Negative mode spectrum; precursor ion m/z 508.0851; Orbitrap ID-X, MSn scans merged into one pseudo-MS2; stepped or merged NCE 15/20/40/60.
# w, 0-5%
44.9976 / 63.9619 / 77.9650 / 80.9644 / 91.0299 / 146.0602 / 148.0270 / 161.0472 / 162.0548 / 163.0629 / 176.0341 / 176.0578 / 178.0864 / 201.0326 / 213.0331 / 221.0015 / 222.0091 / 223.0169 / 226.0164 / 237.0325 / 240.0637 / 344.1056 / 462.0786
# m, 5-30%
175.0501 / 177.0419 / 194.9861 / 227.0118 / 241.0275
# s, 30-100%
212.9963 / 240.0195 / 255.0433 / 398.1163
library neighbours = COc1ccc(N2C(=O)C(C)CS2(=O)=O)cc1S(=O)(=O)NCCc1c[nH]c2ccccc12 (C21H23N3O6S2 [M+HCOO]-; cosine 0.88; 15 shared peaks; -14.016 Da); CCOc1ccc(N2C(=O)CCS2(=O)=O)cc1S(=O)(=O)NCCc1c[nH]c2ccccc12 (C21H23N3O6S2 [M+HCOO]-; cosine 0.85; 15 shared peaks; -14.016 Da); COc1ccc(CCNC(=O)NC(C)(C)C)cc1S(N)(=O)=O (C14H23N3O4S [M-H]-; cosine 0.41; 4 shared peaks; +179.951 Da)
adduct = [M+HCOO]-
candidate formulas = C20H21N3O6S2 (-0.6 ppm), C17H23Cl2F4N3OS (-1.3 ppm), C13H25Cl2FN7O2PS (-4.4 ppm); 174 CHNOPSFCl formulas within 5 ppm
formula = C20H21N3O6S2
fragments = 462.0786 C20H20N3O6S2-, 398.1163 C20H20N3O4S-, 255.0433 C10H11N2O4S-
class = Benzenoids > Benzene and substituted derivatives > Sulfanilides
groups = lactam, methoxy, sulfonamide, benzene ring, indole
smiles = C(CNS(=O)(=O)c1cc(N2C(=O)CCS2(=O)=O)ccc1OC)c1c[nH]c2ccccc12
